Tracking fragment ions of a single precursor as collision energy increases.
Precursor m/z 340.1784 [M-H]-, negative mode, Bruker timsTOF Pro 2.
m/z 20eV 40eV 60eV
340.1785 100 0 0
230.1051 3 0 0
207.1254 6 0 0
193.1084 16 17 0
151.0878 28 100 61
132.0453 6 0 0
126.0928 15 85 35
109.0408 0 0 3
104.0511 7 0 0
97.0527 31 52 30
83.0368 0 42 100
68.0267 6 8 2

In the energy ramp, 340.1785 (C18H22N5O2-) starts as the base peak and 83.0368 (C2H3N4-) ends as it.
Q: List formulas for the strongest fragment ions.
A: 193.1084 C9H13N4O-, 126.0928 C7H12NO-, 97.0527 C3H5N4-, 83.0368 C2H3N4-
Q: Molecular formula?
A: C18H23N5O2
Q: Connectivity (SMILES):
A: CC(CC(=O)Nc1ncn(CC(=O)NCc2ccccc2)n1)C1CC1
